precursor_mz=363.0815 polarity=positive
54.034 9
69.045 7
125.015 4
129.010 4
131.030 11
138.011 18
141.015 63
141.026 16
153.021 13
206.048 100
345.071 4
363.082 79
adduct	[M+H]+
formula	C17H13ClF2N4O
fragments	345.071 C17H12ClF2N4+; 206.048 C10H9ClN3+; 141.015 C7H3F2O+; 125.015 C7H6Cl+; 54.034 C3H4N+
neutral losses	H2O (water) to 345.071
smiles	c1(F)cc(F)cc(C(=O)NCCc2nc(-c3ccc(Cl)cc3)n[nH]2)c1
instrument	Orbitrap ID-X, MSn scans merged into one pseudo-MS2
collision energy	NCE 15/20/40/60 merged
